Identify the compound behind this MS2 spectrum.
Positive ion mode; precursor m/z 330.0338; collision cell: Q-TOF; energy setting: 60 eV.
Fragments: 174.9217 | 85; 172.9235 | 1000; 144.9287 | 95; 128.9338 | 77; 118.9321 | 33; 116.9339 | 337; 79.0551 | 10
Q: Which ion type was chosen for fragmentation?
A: [M+H]+
Q: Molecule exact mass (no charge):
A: 329.0263
Q: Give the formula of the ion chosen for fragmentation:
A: C13H17BrNO4+
Q: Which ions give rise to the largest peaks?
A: 172.9235 C5H2BrO2+; 144.9287 C4H2BrO+; 128.9338 C4H2Br+; 116.9339 C3H2Br+
Q: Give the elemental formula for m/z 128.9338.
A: C4H2Br+
Q: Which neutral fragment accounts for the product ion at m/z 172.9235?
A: C8H15NO2
Q: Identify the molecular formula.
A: C13H16BrNO4
Q: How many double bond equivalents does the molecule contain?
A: 6
Q: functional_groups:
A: carboxylic acid, amide, furan, aryl bromide
Q: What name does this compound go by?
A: 2-[1-(3-bromofuran-2-carbonyl)azepan-4-yl]acetic acid
Q: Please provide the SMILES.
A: O=C(O)CC1CCCN(C(=O)c2occc2Br)CC1
